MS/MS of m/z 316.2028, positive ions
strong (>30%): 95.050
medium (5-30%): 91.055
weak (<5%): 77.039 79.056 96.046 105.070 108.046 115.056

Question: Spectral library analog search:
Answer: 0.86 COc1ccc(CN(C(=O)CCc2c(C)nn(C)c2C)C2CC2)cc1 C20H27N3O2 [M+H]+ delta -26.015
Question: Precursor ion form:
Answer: [M+H]+
Question: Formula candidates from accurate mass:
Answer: C11H25N9S (+0.5 ppm), C9H27FN7O2P (+2.3 ppm), C18H25N3O2 (+2.7 ppm), C8H23F2N9O2 (+4.0 ppm), C13H26ClN7 (+5.4 ppm); 18 CHNOPSFCl formulas within 10 ppm
Question: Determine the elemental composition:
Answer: C18H25N3O2
Question: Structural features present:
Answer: tertiary amine, pyridine, pyrrolidine, furan
Question: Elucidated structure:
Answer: Cc1ccoc1CN1CCC(Oc2ccnc(CN(C)C)c2)C1
Question: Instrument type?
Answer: Bruker timsTOF Pro 2
Question: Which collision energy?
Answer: 60 eV
Question: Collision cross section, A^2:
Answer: 258.9
